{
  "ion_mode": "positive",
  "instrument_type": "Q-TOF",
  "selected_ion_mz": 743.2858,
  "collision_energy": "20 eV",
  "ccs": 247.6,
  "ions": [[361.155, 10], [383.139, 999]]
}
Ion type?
[2M+Na]+
Neutral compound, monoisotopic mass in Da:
360.1485
Formula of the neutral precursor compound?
C19H21FN2O4
